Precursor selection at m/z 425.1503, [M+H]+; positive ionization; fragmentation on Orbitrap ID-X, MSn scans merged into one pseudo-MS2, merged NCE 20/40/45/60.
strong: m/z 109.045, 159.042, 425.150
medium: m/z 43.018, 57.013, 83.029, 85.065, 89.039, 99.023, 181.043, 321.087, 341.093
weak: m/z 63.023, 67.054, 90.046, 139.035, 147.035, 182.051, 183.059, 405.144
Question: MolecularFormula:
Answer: C21H23F3N2O2S
Question: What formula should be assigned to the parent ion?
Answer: C21H24F3N2O2S+
Question: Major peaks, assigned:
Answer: 341.093 C16H16F3N2OS+, 159.042 C8H6F3+, 109.045 C7H6F+, 85.065 C5H9O+, 43.018 C2H3O+
Question: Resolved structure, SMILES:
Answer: O=c1nc(SCc2ccc(C(F)(F)F)cc2)c2c(n1CC1CCCO1)CCCC2
